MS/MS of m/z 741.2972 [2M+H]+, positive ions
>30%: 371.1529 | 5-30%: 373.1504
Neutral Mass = 370.1448
Formula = C21H23ClN2O2
Fragments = 371.1529 C21H24ClN2O2+
Instrument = Bruker timsTOF Pro 2
Collision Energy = 20 eV
Ccs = 276.6
